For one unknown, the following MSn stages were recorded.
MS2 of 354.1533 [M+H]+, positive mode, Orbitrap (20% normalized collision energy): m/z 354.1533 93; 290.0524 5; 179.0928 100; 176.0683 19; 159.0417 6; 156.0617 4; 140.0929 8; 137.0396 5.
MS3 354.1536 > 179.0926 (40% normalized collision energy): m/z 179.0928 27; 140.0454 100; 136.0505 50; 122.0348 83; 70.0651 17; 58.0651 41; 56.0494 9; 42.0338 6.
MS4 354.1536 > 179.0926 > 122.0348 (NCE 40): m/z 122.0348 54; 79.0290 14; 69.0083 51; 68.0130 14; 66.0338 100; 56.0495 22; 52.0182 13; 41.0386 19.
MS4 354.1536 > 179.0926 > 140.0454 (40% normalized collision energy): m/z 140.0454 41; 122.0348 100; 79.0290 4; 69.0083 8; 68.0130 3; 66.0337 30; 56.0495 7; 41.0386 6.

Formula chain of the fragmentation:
C16H19F3N5O+ -(C8H8F3N)-> C8H11N4O+ -(C3H7N)-> C5H4N3O+
Formula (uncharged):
C16H18F3N5O
Structure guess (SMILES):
CN1CCn2nc(NC(=O)NCc3ccccc3C(F)(F)F)cc2C1
